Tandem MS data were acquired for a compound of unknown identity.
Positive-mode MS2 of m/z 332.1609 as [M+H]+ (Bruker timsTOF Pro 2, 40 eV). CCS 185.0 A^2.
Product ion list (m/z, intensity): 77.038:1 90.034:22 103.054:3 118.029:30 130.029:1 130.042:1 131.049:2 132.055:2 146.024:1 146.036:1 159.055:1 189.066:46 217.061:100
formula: C17H21N3O4
name: 4-{3-[5-(methoxymethyl)-1,3,4-oxadiazol-2-yl]benzoyl}-6-methyl-1,4-oxazepane
smiles: COCc1nnc(-c2cccc(C(=O)N3CCOCC(C)C3)c2)o1
